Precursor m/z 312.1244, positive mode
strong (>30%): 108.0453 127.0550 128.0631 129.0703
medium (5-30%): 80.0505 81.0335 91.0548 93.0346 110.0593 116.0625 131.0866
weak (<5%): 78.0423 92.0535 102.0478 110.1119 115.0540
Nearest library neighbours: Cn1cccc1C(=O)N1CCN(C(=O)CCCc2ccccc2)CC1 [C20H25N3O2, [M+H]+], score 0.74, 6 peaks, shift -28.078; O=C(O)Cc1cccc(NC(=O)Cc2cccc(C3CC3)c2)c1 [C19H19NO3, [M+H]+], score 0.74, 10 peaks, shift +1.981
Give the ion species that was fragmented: [M+H]+
Molecular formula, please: C18H17NO4
Which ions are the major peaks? 129.0703 C10H9+, 128.0631 C10H8+, 108.0453 C6H6NO+
Proposed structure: O=C(CC1(C(=O)O)Cc2ccccc2C1)Nc1ccc(O)cc1
Instrument: Bruker timsTOF Pro 2
Energy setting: 60 eV
CCS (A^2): 250.0
